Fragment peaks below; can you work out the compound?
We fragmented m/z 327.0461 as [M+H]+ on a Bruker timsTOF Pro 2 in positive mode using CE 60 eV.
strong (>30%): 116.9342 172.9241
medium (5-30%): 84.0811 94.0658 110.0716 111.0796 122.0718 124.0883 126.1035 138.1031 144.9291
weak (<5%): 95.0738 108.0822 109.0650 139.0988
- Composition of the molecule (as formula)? C12H15BrN4O2
- Notes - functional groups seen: amide, furan, aryl bromide
- Proposed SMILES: CC(C)c1nnc(CNC(=O)c2ccc(Br)o2)n1C
- Any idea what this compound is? 5-bromo-N-{[4-methyl-5-(propan-2-yl)-4H-1,2,4-triazol-3-yl]methyl}furan-2-carboxamide
